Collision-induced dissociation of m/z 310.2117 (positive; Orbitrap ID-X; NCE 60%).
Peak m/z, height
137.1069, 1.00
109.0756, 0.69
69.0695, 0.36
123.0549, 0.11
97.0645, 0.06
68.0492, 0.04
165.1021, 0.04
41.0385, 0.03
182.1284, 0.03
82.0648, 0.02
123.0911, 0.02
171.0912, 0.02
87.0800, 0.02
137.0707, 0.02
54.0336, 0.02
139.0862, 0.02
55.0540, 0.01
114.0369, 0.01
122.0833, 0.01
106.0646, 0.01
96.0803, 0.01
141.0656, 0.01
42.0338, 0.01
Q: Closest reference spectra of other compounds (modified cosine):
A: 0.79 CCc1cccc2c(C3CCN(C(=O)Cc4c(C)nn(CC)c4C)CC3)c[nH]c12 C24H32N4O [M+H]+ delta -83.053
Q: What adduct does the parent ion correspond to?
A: [M+H]+
Q: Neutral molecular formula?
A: C16H27N3O3
Q: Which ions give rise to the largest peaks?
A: 137.1069 C8H13N2+, 109.0756 C6H9N2+, 69.0695 C5H9+
Q: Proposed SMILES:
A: CCn1nc(C)c(CC(=O)NC(C)(C)CCC(=O)OC)c1C
